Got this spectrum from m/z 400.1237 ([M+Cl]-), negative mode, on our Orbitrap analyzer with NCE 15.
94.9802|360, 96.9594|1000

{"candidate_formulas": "C21H20FN3O2 (+0.9 ppm), C12H23N5O8 (-1.0 ppm), C13H27N5O3S2 (-3.4 ppm); 35 CHNOPSFCl formulas within 5 ppm", "formula": "C21H20FN3O2"}
